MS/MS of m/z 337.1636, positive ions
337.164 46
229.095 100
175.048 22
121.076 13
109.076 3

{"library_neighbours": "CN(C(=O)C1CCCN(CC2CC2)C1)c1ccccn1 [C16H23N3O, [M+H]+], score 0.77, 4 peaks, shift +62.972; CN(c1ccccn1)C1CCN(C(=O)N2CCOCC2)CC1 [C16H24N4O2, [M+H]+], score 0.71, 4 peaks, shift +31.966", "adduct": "[M+H]+", "formula": "C17H19F3N4", "groups": "pyridine, piperidine, trifluoromethyl", "smiles": "CN(c1ccccn1)C1CCN(c2ccc(C(F)(F)F)cn2)CC1", "instrument": "Orbitrap ID-X", "collision_energy": "NCE 20%"}
